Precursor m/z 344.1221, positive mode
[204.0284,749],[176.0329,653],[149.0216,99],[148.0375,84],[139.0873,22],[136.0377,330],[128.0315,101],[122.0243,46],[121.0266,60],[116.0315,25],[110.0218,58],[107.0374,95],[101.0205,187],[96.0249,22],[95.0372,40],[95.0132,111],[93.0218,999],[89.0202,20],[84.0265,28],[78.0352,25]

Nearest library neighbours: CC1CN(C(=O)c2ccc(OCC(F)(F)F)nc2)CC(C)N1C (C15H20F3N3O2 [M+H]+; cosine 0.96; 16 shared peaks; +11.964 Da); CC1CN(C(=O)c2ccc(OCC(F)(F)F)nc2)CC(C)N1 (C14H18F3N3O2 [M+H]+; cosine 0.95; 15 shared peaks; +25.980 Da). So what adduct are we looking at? [M+H]+. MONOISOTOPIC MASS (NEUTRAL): 343.1144. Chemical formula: C15H16F3N3O3. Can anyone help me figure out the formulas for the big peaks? 204.0284 C8H5F3NO2+; 176.0329 C7H5F3NO+; 148.0375 C6H5F3N+; 101.0205 C2H4F3O+. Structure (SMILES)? O=C1NCC2C1CCCN2C(=O)c1ccc(OCC(F)(F)F)nc1. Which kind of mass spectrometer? Bruker timsTOF Pro 2. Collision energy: 60 eV. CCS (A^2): 181.3.
